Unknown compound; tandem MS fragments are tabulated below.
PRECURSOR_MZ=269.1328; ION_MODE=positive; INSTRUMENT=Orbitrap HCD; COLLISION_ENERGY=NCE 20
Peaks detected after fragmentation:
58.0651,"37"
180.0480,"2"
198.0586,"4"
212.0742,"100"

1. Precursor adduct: [M+H]+
2. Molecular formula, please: C13H20N2O2S
3. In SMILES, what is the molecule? COC(=O)c1c(N)sc2c1CC(C)(C)NC2(C)C
